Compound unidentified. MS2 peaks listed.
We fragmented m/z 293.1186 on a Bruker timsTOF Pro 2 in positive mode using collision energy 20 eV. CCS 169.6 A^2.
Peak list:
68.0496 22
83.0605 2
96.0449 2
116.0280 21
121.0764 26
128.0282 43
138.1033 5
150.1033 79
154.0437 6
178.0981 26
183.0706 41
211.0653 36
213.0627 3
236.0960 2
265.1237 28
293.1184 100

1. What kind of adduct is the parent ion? [M+H]+
2. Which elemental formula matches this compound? C12H16N6OS
3. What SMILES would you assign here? C1(n2cc(C)cn2)CN(CC(=O)Nc2nnc(C)s2)C1
